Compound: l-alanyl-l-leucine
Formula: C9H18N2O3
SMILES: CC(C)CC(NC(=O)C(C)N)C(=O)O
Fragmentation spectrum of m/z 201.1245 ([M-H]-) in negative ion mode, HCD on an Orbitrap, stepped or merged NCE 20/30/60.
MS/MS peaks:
[peak_mz = 70.030 rel_int = 2.2 assignment = C3H4NO-; peak_mz = 87.056 rel_int = 13.6 assignment = C3H7N2O-; peak_mz = 130.087 rel_int = 26.6 assignment = C6H12NO2-; peak_mz = 140.108 rel_int = 6.9 assignment = C8H14NO-; peak_mz = 157.134 rel_int = 49.3 assignment = C8H17N2O-; peak_mz = 201.124 rel_int = 100.0 assignment = C9H17N2O3-]
